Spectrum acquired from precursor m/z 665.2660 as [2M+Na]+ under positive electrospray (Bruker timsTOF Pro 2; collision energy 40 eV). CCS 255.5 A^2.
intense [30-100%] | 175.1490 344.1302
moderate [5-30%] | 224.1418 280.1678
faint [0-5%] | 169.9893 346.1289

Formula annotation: C17H23NO3S. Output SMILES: Cc1cc(C(C)(C)C)cc(C)c1CS(=O)(=O)Cc1ccon1. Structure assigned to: 3-{[(4-tert-butyl-2,6-dimethylphenyl)methanesulfonyl]methyl}-1,2-oxazole.
